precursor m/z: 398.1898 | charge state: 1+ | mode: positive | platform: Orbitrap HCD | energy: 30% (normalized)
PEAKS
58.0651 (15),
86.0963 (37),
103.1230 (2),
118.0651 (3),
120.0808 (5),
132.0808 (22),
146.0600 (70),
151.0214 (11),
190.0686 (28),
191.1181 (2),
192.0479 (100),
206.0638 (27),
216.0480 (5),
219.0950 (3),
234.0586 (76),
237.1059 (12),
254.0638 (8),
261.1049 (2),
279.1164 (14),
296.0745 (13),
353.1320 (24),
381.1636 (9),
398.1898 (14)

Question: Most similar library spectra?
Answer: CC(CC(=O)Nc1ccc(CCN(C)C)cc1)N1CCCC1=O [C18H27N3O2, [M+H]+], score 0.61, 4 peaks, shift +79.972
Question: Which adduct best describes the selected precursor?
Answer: [M+H]+
Question: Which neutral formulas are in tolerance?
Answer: C22H27N3O2S (+0.3 ppm), C14H29ClFN7OS (-0.4 ppm), C16H33Cl2N5S (-2.1 ppm), C15H24FN9OS (+4.2 ppm); 43 CHNOPSFCl formulas within 5 ppm
Question: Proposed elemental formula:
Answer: C22H27N3O2S
Question: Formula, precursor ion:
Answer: C22H28N3O2S+
Question: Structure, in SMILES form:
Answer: O=C(CSc1ccccc1C(=O)NCC(C)NCC)N1CCc2ccccc21
